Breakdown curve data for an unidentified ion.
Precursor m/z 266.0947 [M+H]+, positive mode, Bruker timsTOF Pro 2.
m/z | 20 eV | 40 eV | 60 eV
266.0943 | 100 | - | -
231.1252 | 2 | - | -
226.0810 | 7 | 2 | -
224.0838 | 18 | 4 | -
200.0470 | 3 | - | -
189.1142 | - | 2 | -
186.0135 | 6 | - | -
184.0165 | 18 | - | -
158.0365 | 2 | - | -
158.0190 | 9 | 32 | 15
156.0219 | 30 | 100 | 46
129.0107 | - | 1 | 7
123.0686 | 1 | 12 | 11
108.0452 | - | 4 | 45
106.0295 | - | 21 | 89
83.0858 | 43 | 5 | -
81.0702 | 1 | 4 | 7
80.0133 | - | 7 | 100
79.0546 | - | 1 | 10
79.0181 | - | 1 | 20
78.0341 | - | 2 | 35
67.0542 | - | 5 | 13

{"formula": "C14H16ClNO2", "smiles": "COc1ccc(NC(=O)CC2C=CCC2)cc1Cl"}
